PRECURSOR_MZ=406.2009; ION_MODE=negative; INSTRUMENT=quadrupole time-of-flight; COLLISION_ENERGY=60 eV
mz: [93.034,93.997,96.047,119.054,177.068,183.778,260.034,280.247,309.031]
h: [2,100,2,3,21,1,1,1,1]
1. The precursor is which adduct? [M+HCOO]-
2. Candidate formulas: C19H27F4NO (-0.5 ppm), C16H31N3O4S (-2.3 ppm), C13H28N7O3P (+9.9 ppm); 37 CHNOPSFCl formulas within 10 ppm
3. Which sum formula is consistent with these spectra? C16H31N3O4S
4. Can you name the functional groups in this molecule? sulfonamide; urea; pyrrolidine
5. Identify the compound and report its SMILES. CC(C)CC1CC(NC(=O)NCC2CCN(S(C)(=O)=O)C2)CCO1
